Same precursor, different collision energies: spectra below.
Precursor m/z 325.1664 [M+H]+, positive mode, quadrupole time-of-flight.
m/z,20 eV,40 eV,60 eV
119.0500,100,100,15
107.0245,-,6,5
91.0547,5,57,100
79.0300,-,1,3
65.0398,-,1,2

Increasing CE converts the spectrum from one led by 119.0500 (C8H7O+) to one led by 91.0547 (C7H7+).
1. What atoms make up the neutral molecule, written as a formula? C18H20N4O2
2. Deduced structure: Cc1ccccc1C(=O)NC1CCN(C(=O)c2cncnc2)CC1
